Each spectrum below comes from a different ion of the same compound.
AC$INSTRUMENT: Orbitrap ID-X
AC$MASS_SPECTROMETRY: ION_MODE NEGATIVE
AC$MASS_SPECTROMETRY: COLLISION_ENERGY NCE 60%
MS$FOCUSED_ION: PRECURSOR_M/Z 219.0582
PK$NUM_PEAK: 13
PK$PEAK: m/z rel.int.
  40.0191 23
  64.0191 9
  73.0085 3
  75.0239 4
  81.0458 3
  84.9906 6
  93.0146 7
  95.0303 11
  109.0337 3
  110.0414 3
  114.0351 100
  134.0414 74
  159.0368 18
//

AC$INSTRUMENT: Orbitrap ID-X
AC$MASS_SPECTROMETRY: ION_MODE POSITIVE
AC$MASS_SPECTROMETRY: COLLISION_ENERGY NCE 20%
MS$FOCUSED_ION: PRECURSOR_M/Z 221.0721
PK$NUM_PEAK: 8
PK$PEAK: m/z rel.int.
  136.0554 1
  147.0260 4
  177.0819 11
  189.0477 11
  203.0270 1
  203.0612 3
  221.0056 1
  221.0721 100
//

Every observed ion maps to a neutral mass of 220.0655 from 219.0582 as [M-H]-; 220.0648 from 221.0721 as [M+H]+.
Neutral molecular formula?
C11H9FN2O2
Annotate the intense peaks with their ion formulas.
from the [M+H]+ precursor, 203.0612 C11H8FN2O+; 177.0819 C10H10FN2+
What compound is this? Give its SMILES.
c1ccc(-n2cc(C(=O)O)c(C)n2)cc1F
